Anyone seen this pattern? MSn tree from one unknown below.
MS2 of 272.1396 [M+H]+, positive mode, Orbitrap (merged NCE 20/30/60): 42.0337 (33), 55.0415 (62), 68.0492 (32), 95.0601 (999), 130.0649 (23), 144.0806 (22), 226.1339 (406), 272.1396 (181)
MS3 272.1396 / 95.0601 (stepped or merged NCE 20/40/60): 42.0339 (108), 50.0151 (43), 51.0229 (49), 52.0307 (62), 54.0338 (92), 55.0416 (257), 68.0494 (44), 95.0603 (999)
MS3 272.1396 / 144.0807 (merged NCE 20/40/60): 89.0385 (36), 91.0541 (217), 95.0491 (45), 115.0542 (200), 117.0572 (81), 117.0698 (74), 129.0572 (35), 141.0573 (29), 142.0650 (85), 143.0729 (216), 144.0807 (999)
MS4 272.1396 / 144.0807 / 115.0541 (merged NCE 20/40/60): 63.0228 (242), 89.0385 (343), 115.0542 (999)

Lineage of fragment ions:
C15H18N3O2+, minus C10H11NO2 gives C5H7N2+
C15H18N3O2+, minus C5H8N2O2 gives C10H10N+, minus CH3N gives C9H7+
{"formula": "C15H17N3O2", "smiles": "Cn1ccc(CN2CCC(C(=O)O)c3ccccc32)n1"}
